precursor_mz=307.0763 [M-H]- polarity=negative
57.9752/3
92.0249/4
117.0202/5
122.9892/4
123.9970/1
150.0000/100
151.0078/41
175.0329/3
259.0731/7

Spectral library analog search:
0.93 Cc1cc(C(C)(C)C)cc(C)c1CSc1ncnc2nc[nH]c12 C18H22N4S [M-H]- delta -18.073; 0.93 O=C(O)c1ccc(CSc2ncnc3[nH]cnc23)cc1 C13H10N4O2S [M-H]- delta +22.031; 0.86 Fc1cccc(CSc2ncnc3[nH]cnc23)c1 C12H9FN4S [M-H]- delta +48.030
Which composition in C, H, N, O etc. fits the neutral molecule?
C15H12N6S
How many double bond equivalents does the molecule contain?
13
Structure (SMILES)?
Cc1nc2ccccc2nc1CSc1ncnc2nc[nH]c12
Name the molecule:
2-methyl-3-[(9H-purin-6-ylsulfanyl)methyl]quinoxaline
Which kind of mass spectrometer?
Orbitrap ID-X
Which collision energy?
NCE 60%
